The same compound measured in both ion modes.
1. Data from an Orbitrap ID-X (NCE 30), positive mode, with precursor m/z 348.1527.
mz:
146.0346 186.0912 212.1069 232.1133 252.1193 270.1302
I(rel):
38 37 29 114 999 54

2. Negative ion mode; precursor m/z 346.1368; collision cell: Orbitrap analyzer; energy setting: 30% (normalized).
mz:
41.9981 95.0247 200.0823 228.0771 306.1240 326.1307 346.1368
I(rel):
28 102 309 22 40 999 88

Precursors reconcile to 347.1454 from 348.1527 as [M+H]+; 347.1441 from 346.1368 as [M-H]-.
FORMULA	C18H19F2N3O2
FRAGMENTS	from the [M-H]- precursor, 326.1307 C18H17FN3O2-, 306.1240 C18H16N3O2-, 200.0823 C11H10N3O-, 95.0247 C4H3N2O-
NAME	3,3-difluoro-N-{3-[(2-oxo-1,2-dihydropyrimidin-1-yl)methyl]phenyl}cyclohexane-1-carboxamide
SMILES	O=c1ncccn1Cc1cccc(NC(=O)C2CCCC(F)(F)C2)c1
